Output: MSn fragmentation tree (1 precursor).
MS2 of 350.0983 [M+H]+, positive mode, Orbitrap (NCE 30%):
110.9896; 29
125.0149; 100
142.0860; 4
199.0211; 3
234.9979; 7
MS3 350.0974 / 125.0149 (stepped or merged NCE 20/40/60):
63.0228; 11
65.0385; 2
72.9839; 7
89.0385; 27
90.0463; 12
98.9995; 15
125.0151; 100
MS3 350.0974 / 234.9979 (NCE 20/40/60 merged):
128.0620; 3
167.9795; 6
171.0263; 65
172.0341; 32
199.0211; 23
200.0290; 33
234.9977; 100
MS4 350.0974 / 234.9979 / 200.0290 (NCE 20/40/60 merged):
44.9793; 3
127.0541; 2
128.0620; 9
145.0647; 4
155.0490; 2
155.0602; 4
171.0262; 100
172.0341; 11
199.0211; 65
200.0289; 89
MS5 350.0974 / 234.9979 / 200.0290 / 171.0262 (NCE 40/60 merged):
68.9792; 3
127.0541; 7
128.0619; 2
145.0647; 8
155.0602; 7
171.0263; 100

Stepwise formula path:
C18H21ClNO2S+, minus C11H15NO2S gives C7H6Cl+
What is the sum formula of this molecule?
C18H20ClNO2S
Resolved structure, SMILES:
O=C(c1ccsc1)N1CCC(COCc2ccc(Cl)cc2)CC1
